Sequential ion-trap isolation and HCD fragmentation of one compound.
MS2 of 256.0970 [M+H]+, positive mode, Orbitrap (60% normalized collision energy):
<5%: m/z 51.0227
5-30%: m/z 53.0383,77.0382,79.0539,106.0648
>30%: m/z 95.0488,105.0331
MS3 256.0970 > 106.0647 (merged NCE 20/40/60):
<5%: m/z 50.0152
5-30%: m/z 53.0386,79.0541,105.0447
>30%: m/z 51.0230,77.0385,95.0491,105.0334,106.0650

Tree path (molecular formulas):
C15H14NO3+ -(C8H6O3)-> C7H8N+
- Identify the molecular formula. C15H13NO3
- Assigned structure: C(=O)(NC(C(=O)O)c1ccccc1)c1ccccc1
